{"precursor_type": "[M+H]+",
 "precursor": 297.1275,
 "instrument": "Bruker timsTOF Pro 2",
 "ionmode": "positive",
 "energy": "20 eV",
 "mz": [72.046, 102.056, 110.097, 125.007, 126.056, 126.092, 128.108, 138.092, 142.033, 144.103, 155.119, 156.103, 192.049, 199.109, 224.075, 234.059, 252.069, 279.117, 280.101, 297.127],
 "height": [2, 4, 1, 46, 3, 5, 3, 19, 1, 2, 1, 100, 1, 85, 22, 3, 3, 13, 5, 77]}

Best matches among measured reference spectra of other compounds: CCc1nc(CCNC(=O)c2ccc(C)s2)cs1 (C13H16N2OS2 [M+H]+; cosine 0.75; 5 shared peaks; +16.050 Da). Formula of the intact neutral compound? C14H20N2O3S. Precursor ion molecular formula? C14H21N2O3S+. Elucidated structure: O=C(NCC1CCC(C(=O)N(C)C)O1)c1ccc(C)s1.
